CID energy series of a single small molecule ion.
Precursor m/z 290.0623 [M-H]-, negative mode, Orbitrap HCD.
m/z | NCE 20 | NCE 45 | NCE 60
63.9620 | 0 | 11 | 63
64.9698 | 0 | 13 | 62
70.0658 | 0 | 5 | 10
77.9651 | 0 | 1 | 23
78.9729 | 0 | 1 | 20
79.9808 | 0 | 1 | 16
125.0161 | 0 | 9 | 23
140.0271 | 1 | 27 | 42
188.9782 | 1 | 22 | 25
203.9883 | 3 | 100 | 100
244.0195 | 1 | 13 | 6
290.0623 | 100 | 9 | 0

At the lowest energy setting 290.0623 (C12H17ClNO3S-) is the base peak; at the highest, 203.9883 (C7H7ClNO2S-) is.
Q: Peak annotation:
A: 244.0195 C10H11ClNO2S-; 203.9883 C7H7ClNO2S-; 188.9782 C7H6ClO2S-; 125.0161 C7H6Cl-; 79.9808 H2NO2S-; 78.9729 HNO2S-; 77.9651 NO2S-; 70.0658 C4H8N-
Q: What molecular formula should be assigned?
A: C12H18ClNO3S
Q: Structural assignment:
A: CCC(CCO)NS(=O)(=O)c1cccc(Cl)c1C
